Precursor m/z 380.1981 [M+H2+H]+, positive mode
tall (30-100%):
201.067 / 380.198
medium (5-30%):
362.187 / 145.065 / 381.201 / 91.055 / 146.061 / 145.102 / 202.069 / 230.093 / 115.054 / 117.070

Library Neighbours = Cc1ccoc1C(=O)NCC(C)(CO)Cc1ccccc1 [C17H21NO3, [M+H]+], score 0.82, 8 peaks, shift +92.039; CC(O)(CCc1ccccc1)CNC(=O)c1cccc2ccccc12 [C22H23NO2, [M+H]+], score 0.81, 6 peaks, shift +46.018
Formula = C22H23N3O3
Neutral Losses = H2O (water) to 362.187
Smiles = c1ccccc1C1OCCC1CNC(=O)c1cc(-c2cccc(OC)c2)n[nH]1
Name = 3-(3-methoxyphenyl)-N-{[(2R,3S)-2-phenyloxolan-3-yl]methyl}-1H-pyrazole-5-carboxamide
Instrument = Bruker timsTOF Pro 2
Collision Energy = stepped 20/40/60 eV
Ccs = 198.7
